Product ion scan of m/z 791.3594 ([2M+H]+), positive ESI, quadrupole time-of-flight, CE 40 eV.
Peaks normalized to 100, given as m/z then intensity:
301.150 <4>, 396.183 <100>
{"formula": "C21H22FN5O2"}
